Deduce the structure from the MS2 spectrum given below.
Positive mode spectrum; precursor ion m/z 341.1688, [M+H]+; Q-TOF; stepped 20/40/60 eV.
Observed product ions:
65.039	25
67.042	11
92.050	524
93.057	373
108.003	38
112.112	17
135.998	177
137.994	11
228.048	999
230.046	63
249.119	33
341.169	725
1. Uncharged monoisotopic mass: 340.1609
2. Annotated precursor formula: C20H25N2OS+
3. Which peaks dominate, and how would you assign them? 228.048 C13H10NOS+; 93.057 C6H7N+; 92.050 C6H6N+
4. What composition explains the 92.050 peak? C6H6N+
5. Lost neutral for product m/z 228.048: C7H15N
6. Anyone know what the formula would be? C20H24N2OS
7. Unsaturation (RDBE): 10
8. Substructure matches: amide, thioether, benzene ring, pyridine
9. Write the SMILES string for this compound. CC1CCCN(C(=O)c2ccc(SCc3cccnc3)cc2)CC1
